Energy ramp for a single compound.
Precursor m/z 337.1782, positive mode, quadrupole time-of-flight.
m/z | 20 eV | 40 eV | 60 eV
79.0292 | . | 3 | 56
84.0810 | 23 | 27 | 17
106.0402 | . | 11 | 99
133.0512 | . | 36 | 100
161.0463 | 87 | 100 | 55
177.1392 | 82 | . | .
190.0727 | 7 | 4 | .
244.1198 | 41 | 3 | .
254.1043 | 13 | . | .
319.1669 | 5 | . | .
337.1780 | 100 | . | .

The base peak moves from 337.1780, C18H21N6O+, at the lowest energy to 133.0512, C6H5N4+, at the highest.
Adduct	[M+H]+
Formula	C18H20N6O
Smiles	O=C(Cc1nc2ncccn2n1)N1CCC(Nc2ccccc2)CC1
Name	1-[4-(phenylamino)piperidin-1-yl]-2-{[1,2,4]triazolo[1,5-a]pyrimidin-2-yl}ethan-1-one
